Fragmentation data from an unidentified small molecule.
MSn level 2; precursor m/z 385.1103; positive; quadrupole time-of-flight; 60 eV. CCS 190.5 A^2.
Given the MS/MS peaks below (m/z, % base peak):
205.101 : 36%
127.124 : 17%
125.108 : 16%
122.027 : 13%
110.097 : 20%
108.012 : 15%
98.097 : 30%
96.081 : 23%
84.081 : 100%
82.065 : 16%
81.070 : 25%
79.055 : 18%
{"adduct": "[M+H]+", "formula": "C16H21ClN4O3S", "smiles": "CS(=O)(=O)NCC1CCCCN1Cc1nc(-c2cccc(Cl)c2)no1"}
